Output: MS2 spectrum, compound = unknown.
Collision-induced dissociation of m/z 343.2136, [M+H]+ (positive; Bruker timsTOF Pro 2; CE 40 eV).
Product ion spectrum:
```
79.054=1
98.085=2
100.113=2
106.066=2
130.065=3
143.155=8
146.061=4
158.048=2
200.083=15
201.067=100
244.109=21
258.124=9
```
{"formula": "C19H26N4O2", "smiles": "Cc1ccc(-n2[nH]c(C(=O)N3CCN(C)CC3C(C)C)cc2=O)cc1"}
